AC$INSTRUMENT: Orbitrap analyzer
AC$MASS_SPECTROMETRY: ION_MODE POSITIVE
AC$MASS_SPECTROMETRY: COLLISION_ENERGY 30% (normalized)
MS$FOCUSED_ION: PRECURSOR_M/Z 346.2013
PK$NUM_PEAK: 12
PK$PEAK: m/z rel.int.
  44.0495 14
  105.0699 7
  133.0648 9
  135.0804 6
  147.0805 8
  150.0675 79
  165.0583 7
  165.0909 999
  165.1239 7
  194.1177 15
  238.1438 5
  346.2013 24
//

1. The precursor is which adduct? [M+H]+
2. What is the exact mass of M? 345.1940
3. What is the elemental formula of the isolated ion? C20H28NO4+
4. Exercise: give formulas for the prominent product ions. 165.0909 C10H13O2+; 150.0675 C9H10O2+
5. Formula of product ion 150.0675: C9H10O2+
6. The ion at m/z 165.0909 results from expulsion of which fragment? C10H15NO2
7. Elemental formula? C20H27NO4
8. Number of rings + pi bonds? 8
9. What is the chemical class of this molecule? Benzenoids > Benzene and substituted derivatives > Methoxybenzenes
10. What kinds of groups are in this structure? alcohol, methoxy, secondary amine, benzene ring
11. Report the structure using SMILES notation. c1(C)cccc(OCC(O)CNCCc2ccc(OC)c(OC)c2)c1
12. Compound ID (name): Bevantolol
